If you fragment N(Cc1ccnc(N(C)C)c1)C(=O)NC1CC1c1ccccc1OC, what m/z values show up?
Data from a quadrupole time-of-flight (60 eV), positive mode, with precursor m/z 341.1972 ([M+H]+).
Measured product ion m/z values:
| m/z | rel. int. |
|---|---|
| 80.049 | 7 |
| 91.054 | 11 |
| 93.057 | 8 |
| 94.065 | 9 |
| 106.065 | 7 |
| 107.061 | 7 |
| 107.073 | 10 |
| 120.069 | 7 |
| 121.075 | 13 |
| 122.084 | 9 |
| 123.092 | 13 |
| 134.048 | 48 |
| 135.055 | 46 |
| 135.089 | 5 |
| 136.100 | 75 |
| 150.103 | 17 |
| 162.067 | 19 |
| 163.075 | 38 |
| 176.082 | 31 |
| 178.098 | 100 |
Collision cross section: 188.3
